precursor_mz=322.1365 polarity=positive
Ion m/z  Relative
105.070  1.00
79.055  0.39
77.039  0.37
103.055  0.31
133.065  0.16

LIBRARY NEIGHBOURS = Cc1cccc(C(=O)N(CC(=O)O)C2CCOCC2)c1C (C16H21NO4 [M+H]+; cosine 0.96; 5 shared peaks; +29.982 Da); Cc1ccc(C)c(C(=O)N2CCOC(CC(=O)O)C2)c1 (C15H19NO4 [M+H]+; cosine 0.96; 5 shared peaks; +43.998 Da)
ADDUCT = [M+H]+
FORMULA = C16H17F2N3O2
SMILES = c1c(C)cc(C)cc1C(=O)NC1(c2noc(C(F)F)n2)CCC1
INSTRUMENT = Bruker timsTOF Pro 2
COLLISION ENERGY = 60 eV
CCS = 249.5
